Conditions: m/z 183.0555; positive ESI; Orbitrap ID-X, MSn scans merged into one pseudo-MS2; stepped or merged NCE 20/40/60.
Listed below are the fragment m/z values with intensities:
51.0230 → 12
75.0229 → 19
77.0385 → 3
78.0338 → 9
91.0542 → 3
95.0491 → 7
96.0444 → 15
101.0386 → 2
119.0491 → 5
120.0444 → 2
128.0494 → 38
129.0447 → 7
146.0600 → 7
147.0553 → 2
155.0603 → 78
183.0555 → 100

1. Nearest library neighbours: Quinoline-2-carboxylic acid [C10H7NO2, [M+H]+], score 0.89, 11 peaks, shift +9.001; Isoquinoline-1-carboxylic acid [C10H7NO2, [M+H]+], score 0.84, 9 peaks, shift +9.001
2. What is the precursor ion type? [M+H]+
3. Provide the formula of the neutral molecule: C11H6N2O
4. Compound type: Organic oxygen compounds > Organooxygen compounds > Carbonyl compounds
5. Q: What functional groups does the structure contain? ketone, pyridine
6. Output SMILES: O=C1c2ncccc2-c2cccnc21
7. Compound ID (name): 1,8-Diazafluoren-9-one
